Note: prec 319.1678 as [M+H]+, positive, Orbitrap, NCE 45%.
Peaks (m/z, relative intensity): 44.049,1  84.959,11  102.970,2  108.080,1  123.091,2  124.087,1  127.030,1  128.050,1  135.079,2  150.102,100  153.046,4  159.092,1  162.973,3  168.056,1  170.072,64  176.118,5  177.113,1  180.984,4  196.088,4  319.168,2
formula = C15H19FN6O
groups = aniline nitrogen, piperazine, pyrimidine, aryl fluoride
smiles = CCc1cnc(N2CCN(c3nc(C)c(F)c(=O)[nH]3)CC2)nc1
name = 2-[4-(5-ethylpyrimidin-2-yl)piperazin-1-yl]-5-fluoro-6-methyl-3,4-dihydropyrimidin-4-one
